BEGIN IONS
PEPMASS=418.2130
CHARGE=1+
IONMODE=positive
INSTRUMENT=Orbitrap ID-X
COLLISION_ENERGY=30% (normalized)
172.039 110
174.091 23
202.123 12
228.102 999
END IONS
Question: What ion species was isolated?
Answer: [M+H]+
Question: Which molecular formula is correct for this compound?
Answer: C25H27N3O3
Question: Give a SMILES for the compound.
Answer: COc1ccc2[nH]cc(CCNC(=O)c3cn(CC(C)C)c(=O)c4ccccc34)c2c1
